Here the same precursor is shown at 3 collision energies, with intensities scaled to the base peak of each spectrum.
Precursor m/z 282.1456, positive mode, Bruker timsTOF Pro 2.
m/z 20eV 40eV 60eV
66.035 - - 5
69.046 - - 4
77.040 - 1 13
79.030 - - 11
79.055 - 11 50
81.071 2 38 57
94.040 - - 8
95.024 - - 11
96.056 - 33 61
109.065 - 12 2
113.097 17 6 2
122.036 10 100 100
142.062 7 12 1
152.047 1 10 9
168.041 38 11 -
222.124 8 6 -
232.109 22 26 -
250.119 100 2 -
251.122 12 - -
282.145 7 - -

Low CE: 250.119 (C12H16N3O3+) most intense. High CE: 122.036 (C5H4N3O+) most intense.
The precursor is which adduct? [M+H]+. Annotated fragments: 250.119 C12H16N3O3+; 232.109 C12H14N3O2+; 168.041 C6H6N3O3+; 142.062 C5H8N3O2+; 122.036 C5H4N3O+; 113.097 C7H13O+; 109.065 C7H9O+; 96.056 C4H6N3+. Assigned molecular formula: C13H19N3O4. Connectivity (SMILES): C(=O)(Nc1ccn(CC(=O)O)n1)C1(OC)CCCCC1.
